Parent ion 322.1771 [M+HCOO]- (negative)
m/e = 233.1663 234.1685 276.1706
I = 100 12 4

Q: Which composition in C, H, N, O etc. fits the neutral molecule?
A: C15H23N3O2
Q: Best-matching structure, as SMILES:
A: C(C)(CNC(=O)C(NC(N)=O)C(C)C)c1ccccc1
Q: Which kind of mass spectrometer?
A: Bruker timsTOF Pro 2
Q: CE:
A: 20/40/60 eV combined
Q: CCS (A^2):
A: 177.8
